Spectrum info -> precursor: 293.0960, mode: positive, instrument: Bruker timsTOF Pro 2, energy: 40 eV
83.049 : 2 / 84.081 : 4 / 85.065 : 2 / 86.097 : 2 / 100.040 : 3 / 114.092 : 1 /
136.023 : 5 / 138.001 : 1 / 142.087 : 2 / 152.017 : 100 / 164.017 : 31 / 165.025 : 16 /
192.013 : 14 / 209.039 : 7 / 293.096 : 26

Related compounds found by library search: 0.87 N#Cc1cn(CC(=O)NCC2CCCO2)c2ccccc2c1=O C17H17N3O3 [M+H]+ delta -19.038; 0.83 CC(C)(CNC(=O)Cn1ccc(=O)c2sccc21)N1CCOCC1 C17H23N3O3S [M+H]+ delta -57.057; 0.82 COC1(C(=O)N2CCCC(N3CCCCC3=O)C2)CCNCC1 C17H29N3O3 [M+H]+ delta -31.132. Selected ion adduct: [M+H]+. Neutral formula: C14H16N2O3S. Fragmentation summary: 209.039 C9H9N2O2S+; 192.013 C9H6NO2S+; 165.025 C8H7NOS+; 164.017 C8H6NOS+; 152.017 C7H6NOS+. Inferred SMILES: O=C(Cn1ccc(=O)c2sccc21)NCC1CCCO1.
